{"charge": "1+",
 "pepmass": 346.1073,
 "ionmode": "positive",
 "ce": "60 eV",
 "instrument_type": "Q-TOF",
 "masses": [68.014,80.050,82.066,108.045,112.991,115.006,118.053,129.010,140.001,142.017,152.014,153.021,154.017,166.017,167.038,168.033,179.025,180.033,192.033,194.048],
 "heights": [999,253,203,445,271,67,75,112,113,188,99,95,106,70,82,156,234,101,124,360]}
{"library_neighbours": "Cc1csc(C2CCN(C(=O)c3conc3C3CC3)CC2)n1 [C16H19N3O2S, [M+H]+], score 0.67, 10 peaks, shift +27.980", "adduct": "[M+H]+", "formula": "C16H16ClN5O2", "fragments": "194.048 C9H9ClN3+; 108.045 C6H6NO+; 68.014 C3H2NO+", "smiles": "O=C(c1conc1C1CC1)N1CC2CC1CN2c1ncc(Cl)cn1", "name": "(1S,4S)-2-(5-chloropyrimidin-2-yl)-5-(3-cyclopropyl-1,2-oxazole-4-carbonyl)-2,5-diazabicyclo[2.2.1]heptane"}
